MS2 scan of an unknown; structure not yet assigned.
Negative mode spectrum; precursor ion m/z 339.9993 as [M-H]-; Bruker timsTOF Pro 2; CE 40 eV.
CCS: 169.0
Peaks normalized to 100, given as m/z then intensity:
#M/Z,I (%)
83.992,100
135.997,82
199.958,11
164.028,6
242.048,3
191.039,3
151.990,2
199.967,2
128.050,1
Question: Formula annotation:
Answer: C13H12ClN3O2S2
Question: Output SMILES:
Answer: CCC(NS(=O)(=O)c1cc(Cl)ccc1C#N)c1nccs1
Question: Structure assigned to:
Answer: 5-chloro-2-cyano-N-[1-(1,3-thiazol-2-yl)propyl]benzene-1-sulfonamide
